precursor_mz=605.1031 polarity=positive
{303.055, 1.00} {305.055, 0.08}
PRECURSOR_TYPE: [2M+H]+
Top-ranked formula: C13H10N4O3S
Which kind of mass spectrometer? Bruker timsTOF Pro 2
Which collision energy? 20 eV
CCS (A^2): 228.5
